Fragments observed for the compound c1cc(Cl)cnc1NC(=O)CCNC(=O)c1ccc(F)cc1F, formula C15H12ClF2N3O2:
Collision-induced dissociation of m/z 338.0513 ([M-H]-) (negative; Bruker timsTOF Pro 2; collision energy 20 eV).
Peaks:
m/z: 127.0071; rel: 36; annotation: C5H4ClN2-
m/z: 156.0270; rel: 16; annotation: C7H4F2NO-
m/z: 181.0170; rel: 100; annotation: C8H6ClN2O-
m/z: 210.0369; rel: 2; annotation: C10H6F2NO2-
m/z: 224.0223; rel: 5; annotation: C9H7ClN3O2-
m/z: 338.0522; rel: 45; annotation: C15H11ClF2N3O2-
